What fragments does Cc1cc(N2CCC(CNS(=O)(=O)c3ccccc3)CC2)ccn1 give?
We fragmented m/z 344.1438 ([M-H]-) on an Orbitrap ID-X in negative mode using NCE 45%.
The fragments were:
LARGE: [156.0122]
MEDIUM: [64.9699 / 92.0503 / 107.0612 / 141.0013 / 344.1441]
SMALL: [175.1240 / 224.0752]
